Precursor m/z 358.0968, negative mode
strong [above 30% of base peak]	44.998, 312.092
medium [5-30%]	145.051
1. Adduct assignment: [M+HCOO]-
2. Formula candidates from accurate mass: C14H19NO5S (+0.6 ppm), C7H14ClF2N9O (+2.6 ppm), C7H16F5N5OS (-3.1 ppm), C15H15N5OS (-3.6 ppm); 24 CHNOPSFCl formulas within 5 ppm
3. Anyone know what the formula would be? C15H15N5OS
4. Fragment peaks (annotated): 312.092 C15H14N5OS-, 145.051 C7H5N4-
5. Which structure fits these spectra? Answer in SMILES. O=C(Cc1ccsc1)NCCn1ccc(-c2cnccn2)n1
6. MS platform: Orbitrap ID-X
7. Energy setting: NCE 15%
